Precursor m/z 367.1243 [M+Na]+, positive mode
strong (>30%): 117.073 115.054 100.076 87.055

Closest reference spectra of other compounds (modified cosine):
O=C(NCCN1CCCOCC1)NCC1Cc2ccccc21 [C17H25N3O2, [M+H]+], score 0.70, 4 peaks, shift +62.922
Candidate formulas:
C11H25FN4O3S2 (-0.4 ppm), C16H19F3N2O3 (+0.9 ppm), C10H21FN4O8 (+2.1 ppm), C12H21N6O4P (-3.2 ppm), C13H20N4O7 (+5.5 ppm); 70 CHNOPSFCl formulas within 10 ppm
Give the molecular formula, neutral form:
C16H19F3N2O3
Formula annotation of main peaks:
117.073 C6H10FO+, 115.054 C9H7+, 100.076 C5H10NO+, 87.055 C3H7N2O+
Proposed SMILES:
O=C(NC1CCC(OC(F)F)C1)N1CCOc2cc(F)ccc2C1
MS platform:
Bruker timsTOF Pro 2
CE:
60 eV
CCS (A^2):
179.7
